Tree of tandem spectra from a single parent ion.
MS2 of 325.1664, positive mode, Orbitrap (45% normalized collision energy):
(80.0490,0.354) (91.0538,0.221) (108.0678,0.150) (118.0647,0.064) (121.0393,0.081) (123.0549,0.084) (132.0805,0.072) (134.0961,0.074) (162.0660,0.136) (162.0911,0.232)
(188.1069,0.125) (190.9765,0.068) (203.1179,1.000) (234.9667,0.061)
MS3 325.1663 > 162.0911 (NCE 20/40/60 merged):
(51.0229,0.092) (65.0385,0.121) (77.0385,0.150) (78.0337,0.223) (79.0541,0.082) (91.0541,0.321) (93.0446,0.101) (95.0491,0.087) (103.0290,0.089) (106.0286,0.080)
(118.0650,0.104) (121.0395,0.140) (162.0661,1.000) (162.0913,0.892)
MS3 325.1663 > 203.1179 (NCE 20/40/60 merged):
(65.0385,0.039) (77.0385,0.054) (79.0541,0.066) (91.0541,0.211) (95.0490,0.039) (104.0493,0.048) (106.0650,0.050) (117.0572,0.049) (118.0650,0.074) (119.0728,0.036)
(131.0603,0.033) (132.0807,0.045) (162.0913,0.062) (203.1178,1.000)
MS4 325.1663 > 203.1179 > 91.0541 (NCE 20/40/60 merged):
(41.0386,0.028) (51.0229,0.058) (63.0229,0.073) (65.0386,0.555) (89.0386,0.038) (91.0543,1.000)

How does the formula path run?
C18H21N4O2+ -(C8H9N3O)-> C10H12NO+
C18H21N4O2+ -(C6H6N2O)-> C12H15N2O+
ADDUCT: [M+H]+
FORMULA: C18H20N4O2
SMILES: CC(=NNC(=O)c1cccnc1)c1ccc(N2CCOCC2)cc1
